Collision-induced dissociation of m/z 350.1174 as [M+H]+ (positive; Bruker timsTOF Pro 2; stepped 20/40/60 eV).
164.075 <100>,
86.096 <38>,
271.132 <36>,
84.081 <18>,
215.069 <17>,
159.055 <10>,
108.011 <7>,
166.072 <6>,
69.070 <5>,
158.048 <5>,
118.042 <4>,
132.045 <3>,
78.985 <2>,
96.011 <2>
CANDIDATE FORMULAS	C24H15NO2 (-0.4 ppm), C10H18F3N3O7 (+1.3 ppm), C16H19N3O4S (+1.4 ppm), C9H19F3N5O4P (-7.3 ppm), C12H12F5N7 (+7.7 ppm); 84 CHNOPSFCl formulas within 10 ppm
FORMULA	C16H19N3O4S
SMILES	CC(C)(C)C(NS(C)(=O)=O)c1nc(-c2cc3ccccc3o2)no1
